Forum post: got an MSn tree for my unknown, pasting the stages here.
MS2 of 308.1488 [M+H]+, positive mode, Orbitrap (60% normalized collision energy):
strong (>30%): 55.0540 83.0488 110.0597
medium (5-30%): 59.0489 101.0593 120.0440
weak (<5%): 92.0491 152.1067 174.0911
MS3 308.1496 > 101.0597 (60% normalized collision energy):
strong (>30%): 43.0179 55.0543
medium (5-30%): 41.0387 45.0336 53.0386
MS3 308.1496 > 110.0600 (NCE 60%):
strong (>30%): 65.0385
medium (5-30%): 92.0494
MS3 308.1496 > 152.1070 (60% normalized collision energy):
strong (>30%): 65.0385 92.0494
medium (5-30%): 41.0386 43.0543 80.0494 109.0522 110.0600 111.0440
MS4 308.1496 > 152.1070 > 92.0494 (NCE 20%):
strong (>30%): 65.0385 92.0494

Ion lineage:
C16H22NO5+ -(C11H13NO3)-> C5H9O2+
C16H22NO5+ -(C10H14O4)-> C6H8NO+
C16H22NO5+ -(C7H8O4)-> C9H14NO+ -(C3H8O)-> C6H6N+
formula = C16H21NO5
smiles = CCCOc1ccccc1NC(=O)C1CC(C)C(C(=O)O)O1
